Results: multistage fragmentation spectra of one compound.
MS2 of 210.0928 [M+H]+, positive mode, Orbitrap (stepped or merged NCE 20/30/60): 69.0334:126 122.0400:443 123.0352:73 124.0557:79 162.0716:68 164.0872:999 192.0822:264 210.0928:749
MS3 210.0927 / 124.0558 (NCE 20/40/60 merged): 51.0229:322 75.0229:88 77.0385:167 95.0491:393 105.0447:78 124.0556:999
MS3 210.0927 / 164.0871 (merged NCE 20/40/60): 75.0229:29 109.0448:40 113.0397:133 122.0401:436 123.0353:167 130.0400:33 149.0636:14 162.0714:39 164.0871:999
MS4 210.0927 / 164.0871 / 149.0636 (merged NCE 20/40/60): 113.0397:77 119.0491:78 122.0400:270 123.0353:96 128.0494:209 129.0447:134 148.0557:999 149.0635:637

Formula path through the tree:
C11H13FNO2+, minus C4H6O2 gives C7H7FN+
C11H13FNO2+, minus CH2O2 gives C10H11FN+, minus CH3 gives C9H8FN+
Top-ranked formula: C11H12FNO2. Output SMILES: O=C(O)C1CCN(c2ccccc2F)C1.
